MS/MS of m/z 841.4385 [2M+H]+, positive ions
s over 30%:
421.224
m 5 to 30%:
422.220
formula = C24H28N4O3
fragments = 421.224 C24H29N4O3+
instrument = Bruker timsTOF Pro 2
collision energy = 20 eV
ccs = 284.2
